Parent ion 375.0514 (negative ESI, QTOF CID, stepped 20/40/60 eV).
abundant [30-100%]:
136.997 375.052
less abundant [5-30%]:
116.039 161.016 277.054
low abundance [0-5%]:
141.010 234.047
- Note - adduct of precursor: [M-H]-
- Mass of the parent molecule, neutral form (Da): 376.0583
- Formulas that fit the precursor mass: C17H8F4N4O2 (+0.9 ppm), C17H11F3N4OS (-5.0 ppm), C12H17N4O6PS (-5.2 ppm), C19H9FN4O4 (-5.6 ppm); 177 CHNOPSFCl formulas within 10 ppm
- Which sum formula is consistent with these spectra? C17H8F4N4O2
- Candidate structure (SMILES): c1cc(F)c(C#N)c(NC(=O)c2ccc(-c3noc(C(F)(F)F)n3)cc2)c1
- Best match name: N-(2-cyano-3-fluorophenyl)-4-[5-(trifluoromethyl)-1,2,4-oxadiazol-3-yl]benzamide
